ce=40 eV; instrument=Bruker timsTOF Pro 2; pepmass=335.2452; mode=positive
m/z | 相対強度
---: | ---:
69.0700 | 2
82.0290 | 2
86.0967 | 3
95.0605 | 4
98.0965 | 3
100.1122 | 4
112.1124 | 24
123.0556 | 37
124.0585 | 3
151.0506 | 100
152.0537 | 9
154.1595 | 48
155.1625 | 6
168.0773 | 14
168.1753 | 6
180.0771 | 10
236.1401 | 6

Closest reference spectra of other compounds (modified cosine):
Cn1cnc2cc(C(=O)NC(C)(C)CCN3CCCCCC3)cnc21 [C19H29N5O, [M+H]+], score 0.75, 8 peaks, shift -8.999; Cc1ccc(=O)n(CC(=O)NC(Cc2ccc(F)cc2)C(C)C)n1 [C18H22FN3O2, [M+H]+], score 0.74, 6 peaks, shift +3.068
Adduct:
[M+H]+
Formulas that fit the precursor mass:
C15H31FN4O3 (-0.3 ppm), C18H30N4O2 (+3.1 ppm), C18H38OS2 (+4.5 ppm), C13H28F2N8 (-7.7 ppm), C23H30N2 (-8.9 ppm); 12 CHNOPSFCl formulas within 10 ppm
Which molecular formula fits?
C18H30N4O2
Identify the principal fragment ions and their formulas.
168.0773 C7H10N3O2+, 154.1595 C10H20N+, 151.0506 C7H7N2O2+, 123.0556 C6H7N2O+, 112.1124 C7H14N+
SMILES:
Cc1nc(C(=O)NCC(C(C)C)N2CCC(C)CC2)c(=O)[nH]c1C
